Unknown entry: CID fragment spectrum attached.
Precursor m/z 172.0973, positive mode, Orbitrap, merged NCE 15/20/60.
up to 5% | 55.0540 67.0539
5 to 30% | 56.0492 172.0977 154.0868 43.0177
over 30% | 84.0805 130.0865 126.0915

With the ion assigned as [M+H]+, the free molecule has mass 172.0973 - 1.0073 = 171.0900.
Only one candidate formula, C8H13NO3, falls inside +/-5 ppm (+2.8 ppm; RDBE 3).
Fragment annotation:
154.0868 C8H12NO2+, loss of water (H2O)
130.0865 C6H12NO2+, loss of ketene (C2H2O)
126.0915 C7H12NO+, loss of formic acid (or H2O + CO) (CH2O2)
84.0805 C5H10N+, loss of C3H4O3; tetrahydropyridinium (piperidine type)
56.0492 C3H6N+, loss of C5H8O3
43.0177 C2H3O+, loss of C6H11NO2
Possible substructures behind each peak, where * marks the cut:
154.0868 *C(=O)C1CCCCN1C(C)=O
130.0865 *N1CCCCC1C(=O)O
126.0915 *C1CCCCN1C(C)=O
84.0805 *C1CCCCN1*
Final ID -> CC(=O)N1CCCCC1C(=O)O | C8H13NO3
Based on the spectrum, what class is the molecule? Organic acids and derivatives > Carboxylic acids and derivatives
